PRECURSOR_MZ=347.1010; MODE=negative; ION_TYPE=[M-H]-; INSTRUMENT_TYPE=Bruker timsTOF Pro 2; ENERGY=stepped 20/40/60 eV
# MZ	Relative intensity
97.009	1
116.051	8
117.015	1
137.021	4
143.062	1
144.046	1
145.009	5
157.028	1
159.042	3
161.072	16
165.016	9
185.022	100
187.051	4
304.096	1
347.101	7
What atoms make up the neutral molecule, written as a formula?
C18H15F3N2O2
What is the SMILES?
NC(=O)C1Cc2ccccc2N1C(=O)Cc1ccc(C(F)(F)F)cc1
Compound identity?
(2S)-1-{2-[4-(trifluoromethyl)phenyl]acetyl}-2,3-dihydro-1H-indole-2-carboxamide
